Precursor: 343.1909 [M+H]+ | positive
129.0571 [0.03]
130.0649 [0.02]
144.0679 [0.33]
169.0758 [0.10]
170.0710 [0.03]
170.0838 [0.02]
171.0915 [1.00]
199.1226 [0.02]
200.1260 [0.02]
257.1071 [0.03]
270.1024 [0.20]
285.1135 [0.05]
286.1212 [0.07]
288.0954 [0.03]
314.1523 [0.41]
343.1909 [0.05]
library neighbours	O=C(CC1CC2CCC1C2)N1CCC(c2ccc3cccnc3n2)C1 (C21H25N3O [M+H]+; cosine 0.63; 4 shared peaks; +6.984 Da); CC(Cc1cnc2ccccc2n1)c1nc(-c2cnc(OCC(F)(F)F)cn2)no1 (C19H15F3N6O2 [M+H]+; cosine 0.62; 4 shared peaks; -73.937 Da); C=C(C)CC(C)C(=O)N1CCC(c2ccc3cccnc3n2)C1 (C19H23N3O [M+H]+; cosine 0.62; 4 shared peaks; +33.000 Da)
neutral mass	342.1844
formula	C22H22N4
precursor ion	C22H23N4+
fragments	314.1523 C20H18N4+; 286.1212 C18H14N4+; 285.1135 C18H13N4+; 270.1024 C18H12N3+; 171.0915 C11H11N2+; 169.0758 C11H9N2+; 144.0679 C9H8N2+
rdbe	14
groups	benzene ring; pyridine
smiles	CCn1c(=NN=c2ccc3ccccc3n2CC)ccc2ccccc21
instrument	Orbitrap ID-X
collision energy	NCE 45
